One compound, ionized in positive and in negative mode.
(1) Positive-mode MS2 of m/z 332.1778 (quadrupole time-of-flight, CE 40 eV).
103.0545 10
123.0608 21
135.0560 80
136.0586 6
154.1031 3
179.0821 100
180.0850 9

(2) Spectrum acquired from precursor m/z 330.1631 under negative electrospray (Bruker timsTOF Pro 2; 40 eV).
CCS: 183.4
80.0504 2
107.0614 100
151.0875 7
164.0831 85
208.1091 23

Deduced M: 331.1705 from 332.1778 as [M+H]+, 331.1704 from 330.1631 as [M-H]-.
Anyone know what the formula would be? C18H22FN3O2. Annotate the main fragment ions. from the [M+H]+ precursor, 179.0821 C9H11N2O2+; 154.1031 C9H13FN+; 123.0608 C8H8F+; 103.0545 C8H7+. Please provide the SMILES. CC1Cc2c(C(=O)N(C)CCc3ccc(F)cc3)n[nH]c2C(C)O1. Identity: rac-(5R,7S)-N-[2-(4-fluorophenyl)ethyl]-N,5,7-trimethyl-1H,4H,5H,7H-pyrano[3,4-c]pyrazole-3-carboxamide.
